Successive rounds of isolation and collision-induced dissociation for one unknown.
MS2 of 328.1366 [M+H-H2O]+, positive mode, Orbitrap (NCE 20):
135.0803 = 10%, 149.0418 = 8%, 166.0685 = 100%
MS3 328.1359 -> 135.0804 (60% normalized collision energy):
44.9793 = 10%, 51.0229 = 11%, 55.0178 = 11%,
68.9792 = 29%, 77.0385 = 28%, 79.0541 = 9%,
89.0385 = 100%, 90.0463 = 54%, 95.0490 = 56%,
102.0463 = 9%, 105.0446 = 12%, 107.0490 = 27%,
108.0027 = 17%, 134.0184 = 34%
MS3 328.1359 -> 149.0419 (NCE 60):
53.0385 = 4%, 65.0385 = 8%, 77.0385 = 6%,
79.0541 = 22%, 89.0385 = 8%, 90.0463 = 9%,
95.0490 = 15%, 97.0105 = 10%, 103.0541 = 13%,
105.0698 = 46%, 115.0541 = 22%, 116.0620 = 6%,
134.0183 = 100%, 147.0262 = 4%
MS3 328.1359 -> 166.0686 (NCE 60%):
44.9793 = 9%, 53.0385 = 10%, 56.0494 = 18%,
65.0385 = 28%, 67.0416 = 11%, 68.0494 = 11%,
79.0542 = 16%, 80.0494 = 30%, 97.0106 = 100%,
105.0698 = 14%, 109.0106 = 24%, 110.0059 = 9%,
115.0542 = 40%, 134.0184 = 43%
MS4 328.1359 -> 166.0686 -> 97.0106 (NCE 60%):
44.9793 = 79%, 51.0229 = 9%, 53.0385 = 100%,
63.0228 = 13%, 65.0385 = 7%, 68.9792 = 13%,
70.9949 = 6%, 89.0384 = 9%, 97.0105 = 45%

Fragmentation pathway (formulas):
C19H22NO2S+ -(C10H11NOS)-> C9H11O+
C19H22NO2S+ -(C10H13NO2)-> C9H9S+
C19H22NO2S+ -(C10H10O2)-> C9H12NS+ -(C4H7N)-> C5H5S+
{"formula": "C19H23NO3S", "smiles": "CCOc1ccc(CC(=O)NCC(O)(c2cccs2)C2CC2)cc1"}
